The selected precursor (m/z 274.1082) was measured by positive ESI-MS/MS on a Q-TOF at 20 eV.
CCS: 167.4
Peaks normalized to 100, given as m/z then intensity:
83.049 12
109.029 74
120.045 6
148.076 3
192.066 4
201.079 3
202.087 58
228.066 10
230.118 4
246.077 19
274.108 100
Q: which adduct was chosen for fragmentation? [M+H]+
Precursor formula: C15H16NO4+
Annotated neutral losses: C2H4 (ethylene) to 246.077, CO2 (carbon dioxide) to 230.118, C2H6O (ethanol) to 228.066
Formula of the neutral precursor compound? C15H15NO4
Anyone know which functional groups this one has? ester; amide; benzene ring; furan
Structure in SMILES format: CCOC(=O)c1ccc(NC(=O)c2ccc(C)o2)cc1
